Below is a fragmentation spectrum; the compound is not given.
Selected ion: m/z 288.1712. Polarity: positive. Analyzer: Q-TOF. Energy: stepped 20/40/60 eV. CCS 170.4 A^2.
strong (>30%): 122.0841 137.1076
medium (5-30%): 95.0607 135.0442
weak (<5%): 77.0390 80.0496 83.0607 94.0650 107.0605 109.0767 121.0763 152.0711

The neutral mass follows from [M+H]+ as 288.1712 - 1.0073 = 287.1639 Da.
The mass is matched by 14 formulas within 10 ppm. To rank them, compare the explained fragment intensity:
C16H21N3O2 +1.9 ppm, 99%
C13H22FN3O3 -2.1 ppm, 94%
C13H25N3O2S -9.8 ppm, 94%
C9H21N9S -0.5 ppm, 93%
Top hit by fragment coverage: C16H21N3O2 [+1.9 ppm, RDBE 8]
Fragment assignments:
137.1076 C8H13N2+, loss of C8H9NO2
135.0442 C8H7O2+, loss of C8H15N3
122.0841 C7H10N2+, loss of C9H12NO2
121.0763 C7H9N2+, loss of C9H13NO2
95.0607 C5H7N2+, loss of C11H15NO2
Product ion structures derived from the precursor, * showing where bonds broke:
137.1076 *Cc1c[nH]nc1C(C)(C)C
135.0442 *Cc1cccc2c1OCO2
122.0841 *c1c[nH]nc1C(C)(C)C
121.0763 *c1c[nH]nc1C(C)(C)C
The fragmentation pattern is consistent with CC(C)(C)c1n[nH]cc1CNCc1cccc2c1OCO2, formula C16H21N3O2.
